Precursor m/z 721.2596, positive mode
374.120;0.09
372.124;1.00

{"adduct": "[2M+Na]+", "formula": "C18H23NO4S", "fragments": "372.124 C18H23NNaO4S+", "instrument": "Bruker timsTOF Pro 2", "collision_energy": "40 eV", "ccs": "259.6"}
